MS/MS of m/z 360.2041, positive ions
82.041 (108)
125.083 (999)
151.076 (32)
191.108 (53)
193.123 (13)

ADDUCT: [M+H]+
CANDIDATE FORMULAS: C18H25N5O3 (+3.0 ppm), C16H22FN9 (-3.9 ppm), C11H30N5O6P (+9.6 ppm); 40 CHNOPSFCl formulas within 10 ppm
FORMULA: C18H25N5O3
PRECURSOR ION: C18H26N5O3+
FRAGMENTS: 191.108 C12H15O2+; 151.076 C9H11O2+; 125.083 C5H9N4+; 82.041 C3H4N3+
RDBE: 9
SMILES: C1CCC(c2ccc(OC)cc2OC)N1C(=O)CN(C)Cc1nnc[nH]1
INSTRUMENT: Bruker timsTOF Pro 2
COLLISION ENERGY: 40 eV
CCS: 184.9
